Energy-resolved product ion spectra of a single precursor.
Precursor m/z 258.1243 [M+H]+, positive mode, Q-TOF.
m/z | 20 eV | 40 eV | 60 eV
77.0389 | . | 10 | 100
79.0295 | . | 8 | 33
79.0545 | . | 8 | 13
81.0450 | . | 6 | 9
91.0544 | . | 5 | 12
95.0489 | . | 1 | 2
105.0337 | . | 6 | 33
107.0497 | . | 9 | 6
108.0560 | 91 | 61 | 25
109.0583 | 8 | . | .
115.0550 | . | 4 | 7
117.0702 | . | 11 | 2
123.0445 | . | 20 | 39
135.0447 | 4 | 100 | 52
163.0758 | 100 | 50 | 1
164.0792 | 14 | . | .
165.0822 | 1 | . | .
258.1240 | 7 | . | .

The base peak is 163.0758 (C10H11O2+) when the collision energy is low and 77.0389 (C6H5+) when it is high.
1. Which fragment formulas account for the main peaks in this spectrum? 163.0758 C10H11O2+; 135.0447 C8H7O2+; 123.0445 C7H7O2+; 117.0702 C9H9+; 108.0560 C5H6N3+; 105.0337 C7H5O+; 91.0544 C7H7+; 79.0545 C6H7+
2. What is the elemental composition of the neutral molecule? C14H15N3O2
3. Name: N-[(3,4-dihydro-2H-1,5-benzodioxepin-7-yl)methyl]pyrimidin-2-amine
4. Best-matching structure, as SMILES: c1cnc(NCc2ccc3c(c2)OCCCO3)nc1
